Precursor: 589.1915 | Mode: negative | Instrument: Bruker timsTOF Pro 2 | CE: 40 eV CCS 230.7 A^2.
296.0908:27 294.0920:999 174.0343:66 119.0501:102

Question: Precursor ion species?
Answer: [2M-H]-
Question: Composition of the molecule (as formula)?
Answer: C13H17N3O3S
Question: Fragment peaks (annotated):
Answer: 294.0920 C13H16N3O3S-, 174.0343 C5H8N3O2S-, 119.0501 C8H7O-
Question: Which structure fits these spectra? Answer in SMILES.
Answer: Cc1nc(S(=O)(=O)NC(C)c2cccc(O)c2)cn1C
